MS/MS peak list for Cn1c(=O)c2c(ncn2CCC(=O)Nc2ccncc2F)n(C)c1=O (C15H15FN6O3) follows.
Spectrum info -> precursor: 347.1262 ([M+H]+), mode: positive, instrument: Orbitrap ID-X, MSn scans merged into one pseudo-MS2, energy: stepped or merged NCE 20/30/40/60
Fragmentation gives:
# dominant (above 30% of base peak)
235.0826,113.0509,55.0179,181.0721
# intermediate (5-30%)
123.0552,347.1264,167.0616,152.0818,81.0447,193.0720,211.0826,124.0505,178.0611,142.0611
# minor (below 5%)
96.0244,95.0603,72.0244,96.0556,54.0338,137.0822
